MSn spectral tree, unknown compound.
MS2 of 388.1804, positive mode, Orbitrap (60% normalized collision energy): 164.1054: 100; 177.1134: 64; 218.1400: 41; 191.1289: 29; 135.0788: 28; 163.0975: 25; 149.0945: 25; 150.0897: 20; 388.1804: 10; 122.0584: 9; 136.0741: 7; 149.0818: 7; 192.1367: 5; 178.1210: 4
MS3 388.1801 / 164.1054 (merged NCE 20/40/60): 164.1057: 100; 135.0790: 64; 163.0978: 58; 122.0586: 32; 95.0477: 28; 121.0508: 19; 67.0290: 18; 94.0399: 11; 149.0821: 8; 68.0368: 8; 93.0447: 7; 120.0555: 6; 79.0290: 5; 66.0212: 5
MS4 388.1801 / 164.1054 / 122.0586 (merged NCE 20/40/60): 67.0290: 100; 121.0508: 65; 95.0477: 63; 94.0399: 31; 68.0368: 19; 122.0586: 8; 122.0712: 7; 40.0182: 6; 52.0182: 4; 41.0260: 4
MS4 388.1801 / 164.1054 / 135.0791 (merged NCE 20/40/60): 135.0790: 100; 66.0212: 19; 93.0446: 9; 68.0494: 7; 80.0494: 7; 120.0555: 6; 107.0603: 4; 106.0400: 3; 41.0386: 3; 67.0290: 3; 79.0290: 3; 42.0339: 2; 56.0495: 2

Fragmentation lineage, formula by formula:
C19H26N5O2S+, minus C11H14NO2S gives C8H12N4+, minus C3H6 gives C5H6N4+
C19H26N5O2S+, minus C11H14NO2S gives C8H12N4+, minus CH3N gives C7H9N3+
{"adduct": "[M+H]+", "formula": "C19H25N5O2S", "name": "1-(3,4-DIMETHYLBENZENESULFONYL)-4-{2-METHYL-2H,3H-IMIDAZO[1,2-C]PYRIMIDIN-7-YL}PIPERAZINE", "smiles": "c1(C)ccc(S(=O)(=O)N2CCN(C3=CC4=NC(C)CN4C=N3)CC2)cc1C"}
